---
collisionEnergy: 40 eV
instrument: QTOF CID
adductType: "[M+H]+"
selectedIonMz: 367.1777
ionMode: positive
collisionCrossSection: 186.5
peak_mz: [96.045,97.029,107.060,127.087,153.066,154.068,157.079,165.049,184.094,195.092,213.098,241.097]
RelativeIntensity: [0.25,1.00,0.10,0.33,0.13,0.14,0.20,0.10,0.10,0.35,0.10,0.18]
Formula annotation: C20H22N4O3
Identify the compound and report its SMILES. Cc1cc(CN(C)C(=O)C2CCOC2c2cnn(-c3ccccc3)c2)no1
Which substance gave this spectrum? (2S,3S)-N-methyl-N-[(5-methyl-1,2-oxazol-3-yl)methyl]-2-(1-phenyl-1H-pyrazol-4-yl)oxolane-3-carboxamide
